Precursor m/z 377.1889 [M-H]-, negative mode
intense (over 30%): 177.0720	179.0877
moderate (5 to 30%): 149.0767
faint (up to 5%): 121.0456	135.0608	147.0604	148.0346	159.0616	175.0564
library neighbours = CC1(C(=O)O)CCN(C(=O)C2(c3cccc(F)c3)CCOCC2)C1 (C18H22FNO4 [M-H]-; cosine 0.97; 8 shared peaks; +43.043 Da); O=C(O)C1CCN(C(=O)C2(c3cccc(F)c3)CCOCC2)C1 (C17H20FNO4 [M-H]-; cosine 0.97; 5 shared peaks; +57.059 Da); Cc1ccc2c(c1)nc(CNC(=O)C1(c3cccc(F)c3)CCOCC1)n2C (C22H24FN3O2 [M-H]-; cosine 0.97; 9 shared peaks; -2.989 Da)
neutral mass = 378.1955
formula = C20H27FN2O4
precursor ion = C20H26FN2O4-
smiles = CCOC(=O)N1CCC(NC(=O)C2(c3cccc(F)c3)CCOCC2)CC1
name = ethyl 4-[4-(3-fluorophenyl)oxane-4-amido]piperidine-1-carboxylate
instrument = Bruker timsTOF Pro 2
collision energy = 40 eV
ccs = 193.6
